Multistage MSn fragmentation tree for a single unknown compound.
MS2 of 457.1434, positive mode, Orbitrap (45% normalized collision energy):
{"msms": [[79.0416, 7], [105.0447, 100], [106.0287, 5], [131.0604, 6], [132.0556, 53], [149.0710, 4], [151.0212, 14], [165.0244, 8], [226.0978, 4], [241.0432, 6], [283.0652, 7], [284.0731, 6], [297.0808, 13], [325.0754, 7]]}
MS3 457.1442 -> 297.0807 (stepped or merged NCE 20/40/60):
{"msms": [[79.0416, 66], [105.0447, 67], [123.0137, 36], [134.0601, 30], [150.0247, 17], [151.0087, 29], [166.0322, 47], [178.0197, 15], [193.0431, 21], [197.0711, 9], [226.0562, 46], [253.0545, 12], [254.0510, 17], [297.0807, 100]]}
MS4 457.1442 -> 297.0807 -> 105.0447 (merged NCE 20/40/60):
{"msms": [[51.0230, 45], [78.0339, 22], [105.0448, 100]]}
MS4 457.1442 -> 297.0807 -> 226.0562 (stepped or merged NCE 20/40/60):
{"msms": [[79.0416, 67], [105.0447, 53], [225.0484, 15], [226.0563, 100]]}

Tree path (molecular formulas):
C24H21N6O2S+ -(C9H8N2O)-> C15H13N4OS+
adduct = [M+H]+
formula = C24H20N6O2S
class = Oxadiazoles
smiles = COc1ccc(-n2c(SCc3nc(-c4ccc(C)cc4)no3)nnc2-c2ccncc2)cc1
name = JW74
